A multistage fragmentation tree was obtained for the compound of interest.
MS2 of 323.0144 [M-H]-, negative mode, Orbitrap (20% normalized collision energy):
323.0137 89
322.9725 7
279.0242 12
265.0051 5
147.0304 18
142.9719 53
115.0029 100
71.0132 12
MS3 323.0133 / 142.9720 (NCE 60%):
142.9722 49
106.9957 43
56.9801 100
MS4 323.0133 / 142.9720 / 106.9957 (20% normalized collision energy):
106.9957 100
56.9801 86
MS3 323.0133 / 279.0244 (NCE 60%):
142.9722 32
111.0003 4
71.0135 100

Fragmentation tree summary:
C15H12ClO4S-, minus C9H8O4 gives C6H4ClS-, minus ClH gives C6H3S-
C15H12ClO4S-, minus CO2 gives C14H12ClO2S-
Which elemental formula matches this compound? C15H13ClO4S
Q: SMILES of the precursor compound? O=C1OC2C3CC(C2Sc2ccc(Cl)cc2)C(C(=O)O)C13
